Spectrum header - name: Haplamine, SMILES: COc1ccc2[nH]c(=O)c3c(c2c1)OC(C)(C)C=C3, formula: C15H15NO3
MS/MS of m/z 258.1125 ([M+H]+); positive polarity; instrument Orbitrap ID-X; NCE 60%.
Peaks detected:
Mz = { 242.0814, 228.0657, 216.0658, 204.0656, 200.0705, 197.0834, 188.0706, 186.0549, 173.0834, 173.0472, 170.0600, 160.0756, 122.0598, 81.0696, 79.0539, 55.0177 };
h = { 0.31, 0.58, 0.93, 0.43, 0.52, 1.00, 0.25, 0.23, 0.27, 0.50, 0.26, 0.35, 0.96, 0.53, 0.40, 0.39 };
label = ["C14H12NO3+", "C13H10NO3+", "C12H10NO3+", "", "C12H10NO2+", "C13H11NO+", "C11H10NO2+", "C11H8NO2+", "C11H11NO+", "C10H7NO2+", "C11H8NO+", "", "", "", "", "C3H3O+"]
